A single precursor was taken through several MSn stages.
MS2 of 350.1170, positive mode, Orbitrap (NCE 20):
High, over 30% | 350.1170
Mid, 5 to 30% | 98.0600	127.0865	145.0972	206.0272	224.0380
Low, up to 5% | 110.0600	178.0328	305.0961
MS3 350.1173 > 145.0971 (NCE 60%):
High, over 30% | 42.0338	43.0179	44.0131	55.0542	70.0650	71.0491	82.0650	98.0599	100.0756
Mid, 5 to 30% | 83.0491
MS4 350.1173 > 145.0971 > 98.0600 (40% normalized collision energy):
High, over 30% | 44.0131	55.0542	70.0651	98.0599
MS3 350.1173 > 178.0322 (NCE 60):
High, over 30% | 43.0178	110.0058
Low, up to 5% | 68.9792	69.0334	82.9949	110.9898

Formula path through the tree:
C16H20N3O4S+ -(C10H7NO2S)-> C6H13N2O2+ -(CH5NO)-> C5H8NO+
C16H20N3O4S+ -(C7H12N2O3)-> C9H8NOS+
Precursor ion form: [M+H]+
Which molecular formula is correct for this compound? C16H19N3O4S
Identify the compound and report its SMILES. Cc1oc(-c2cccs2)nc1CC(=O)N1CCC(O)(C(N)=O)CC1
